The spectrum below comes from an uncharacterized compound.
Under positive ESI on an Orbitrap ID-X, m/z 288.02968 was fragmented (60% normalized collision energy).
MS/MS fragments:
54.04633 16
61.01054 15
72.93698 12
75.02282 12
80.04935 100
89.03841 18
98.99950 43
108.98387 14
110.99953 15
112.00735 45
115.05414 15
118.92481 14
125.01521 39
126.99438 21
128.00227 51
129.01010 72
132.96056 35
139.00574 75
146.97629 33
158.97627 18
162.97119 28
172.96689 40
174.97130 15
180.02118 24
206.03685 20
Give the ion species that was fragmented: [M+H]+
What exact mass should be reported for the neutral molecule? 287.0228
Formula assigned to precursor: C11H12Cl2N3O2+
Deduce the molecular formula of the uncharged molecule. C11H11Cl2N3O2
Any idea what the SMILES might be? OCc1cn(CCOc2c(Cl)cccc2Cl)nn1
